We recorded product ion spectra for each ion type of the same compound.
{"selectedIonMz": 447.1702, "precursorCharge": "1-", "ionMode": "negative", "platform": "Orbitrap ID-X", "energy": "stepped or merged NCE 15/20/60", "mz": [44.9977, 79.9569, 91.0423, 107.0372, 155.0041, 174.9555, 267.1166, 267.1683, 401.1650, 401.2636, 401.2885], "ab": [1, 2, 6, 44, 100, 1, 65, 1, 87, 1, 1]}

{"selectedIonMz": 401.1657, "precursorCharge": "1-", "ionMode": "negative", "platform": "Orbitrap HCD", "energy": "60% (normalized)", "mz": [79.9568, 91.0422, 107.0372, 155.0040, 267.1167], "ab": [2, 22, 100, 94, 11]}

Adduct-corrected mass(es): 402.1720 from 447.1702 as [M+HCOO]-, 402.1730 from 401.1657 as [M-H]-.
Which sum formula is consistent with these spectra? C20H26N4O3S. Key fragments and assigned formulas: from the [M-H]- precursor, 267.1167 C13H19N2O2S-, 91.0422 C6H5N-. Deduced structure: CC1CC(C)CN(S(=O)(=O)c2ccc(NC(=O)NCc3cccnc3)cc2)C1.
